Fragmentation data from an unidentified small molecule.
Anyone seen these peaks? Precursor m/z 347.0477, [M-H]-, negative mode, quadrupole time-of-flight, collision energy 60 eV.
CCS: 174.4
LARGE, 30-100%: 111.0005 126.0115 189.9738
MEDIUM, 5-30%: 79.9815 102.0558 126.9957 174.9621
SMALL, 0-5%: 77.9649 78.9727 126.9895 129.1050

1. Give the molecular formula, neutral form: C13H17ClN2O5S
2. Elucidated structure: CCC(NC(=O)C(C)NS(=O)(=O)c1ccc(Cl)cc1)C(=O)O
3. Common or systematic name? 2-[2-(4-chlorobenzenesulfonamido)propanamido]butanoic acid
